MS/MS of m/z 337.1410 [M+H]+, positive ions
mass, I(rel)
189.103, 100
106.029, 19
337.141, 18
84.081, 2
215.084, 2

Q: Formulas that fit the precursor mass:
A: C19H19F3O2 (0.0 ppm), C17H16N6O2 (+0.7 ppm), C16H26ClFO2S (+3.3 ppm), C10H21FN8S2 (+6.7 ppm), C9H23ClF2N6OS (+7.9 ppm); 63 CHNOPSFCl formulas within 10 ppm
Q: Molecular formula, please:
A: C17H16N6O2
Q: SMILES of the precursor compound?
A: O=C(c1cccnc1)N1CCCCC1c1nc(-c2ncccn2)no1
Q: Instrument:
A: Bruker timsTOF Pro 2
Q: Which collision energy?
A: 20 eV
Q: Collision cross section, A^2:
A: 177.4
